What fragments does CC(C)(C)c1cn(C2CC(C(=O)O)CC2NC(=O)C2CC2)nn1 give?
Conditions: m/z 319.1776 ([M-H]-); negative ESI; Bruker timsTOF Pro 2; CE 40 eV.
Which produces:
BEGIN PEAKS
124.0880, 1000 "C6H10N3-"
179.1555, 675
84.0447, 429 "C4H6NO-"
123.0923, 113 "C7H11N2-"
96.0811, 56 "C6H10N-"
80.0497, 48 "C5H6N-"
319.1772, 41 "C16H23N4O3-"
194.0826, 38 "C10H12NO3-"
181.1351, 34
END PEAKS
CCS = 181.0
